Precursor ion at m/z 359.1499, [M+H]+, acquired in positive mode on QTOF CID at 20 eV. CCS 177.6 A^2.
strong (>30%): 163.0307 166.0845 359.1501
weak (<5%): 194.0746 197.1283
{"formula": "C16H18F4N4O", "rdbe": "8", "groups": "amide; tertiary amine; benzene ring; piperidine; imidazole; trifluoromethyl; aryl fluoride", "smiles": "CN(C(=O)c1ccc2[nH]cnc2c1F)C1CCN(CC(F)(F)F)CC1", "name": "4-fluoro-N-methyl-N-[1-(2,2,2-trifluoroethyl)piperidin-4-yl]-1H-1,3-benzodiazole-5-carboxamide"}
